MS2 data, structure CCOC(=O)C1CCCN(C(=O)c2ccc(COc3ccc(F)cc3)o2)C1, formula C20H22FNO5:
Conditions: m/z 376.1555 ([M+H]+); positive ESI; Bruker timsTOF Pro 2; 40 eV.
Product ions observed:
peak_mz    abundance
=====================
81.0339    833
94.0658    453
108.0214   1000
156.1028   160
163.0561   390
190.0871   468
191.0510   382
191.0943   365
208.0977   159
219.0457   188
219.0895   290
236.1289   273
Collision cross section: 186.6
